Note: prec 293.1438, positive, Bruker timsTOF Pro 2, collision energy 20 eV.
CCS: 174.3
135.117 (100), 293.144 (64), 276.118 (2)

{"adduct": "[M+H]+", "formula": "C14H20N4OS", "fragments": "135.117 C10H15+", "smiles": "O=C(CSc1nnc[nH]1)NC12CC3CC(CC(C3)C1)C2"}
